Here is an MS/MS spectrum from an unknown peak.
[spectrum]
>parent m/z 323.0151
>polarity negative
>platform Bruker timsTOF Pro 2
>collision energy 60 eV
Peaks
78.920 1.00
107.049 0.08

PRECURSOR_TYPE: [M-H]-
Formula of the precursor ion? C12H12BrN4O2-
Give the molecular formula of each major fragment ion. 78.920 Br-
What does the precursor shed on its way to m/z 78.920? C12H12N4O2
What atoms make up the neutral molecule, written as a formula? C12H13BrN4O2
Unsaturation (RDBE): 8
Which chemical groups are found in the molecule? amide; piperidine; furan; aryl bromide
What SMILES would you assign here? O=C(c1ccoc1Br)N1CCCCC1c1nc[nH]n1
